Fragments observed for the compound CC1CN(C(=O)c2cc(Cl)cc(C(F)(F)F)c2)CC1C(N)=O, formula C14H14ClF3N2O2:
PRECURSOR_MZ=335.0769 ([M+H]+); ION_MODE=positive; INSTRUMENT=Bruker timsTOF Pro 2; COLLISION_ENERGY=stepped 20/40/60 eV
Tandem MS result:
206.983 [100] "C8H3ClF3O+"
178.988 [67] "C7H3ClF3+"
318.051 [49] "C14H12ClF3NO2+"
335.078 [28] "C14H15ClF3N2O2+"
290.056 [4] "C13H12ClF3NO+"
144.019 [3]
